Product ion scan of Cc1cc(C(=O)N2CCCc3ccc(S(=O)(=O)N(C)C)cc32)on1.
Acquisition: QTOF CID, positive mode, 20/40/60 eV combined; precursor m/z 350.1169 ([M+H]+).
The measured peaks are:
{"masses": [82.0293, 103.0546, 104.0515, 105.0704, 115.0547, 116.0516, 117.0577, 130.0655, 131.0727, 132.0452, 132.0814, 144.0812, 160.0761, 185.0717, 200.0707, 213.0662, 241.0976, 259.1078, 305.0596, 350.1174], "heights": [185, 41, 38, 57, 43, 41, 81, 48, 33, 196, 51, 71, 360, 34, 51, 143, 1000, 47, 77, 826]}
Collision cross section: 170.3
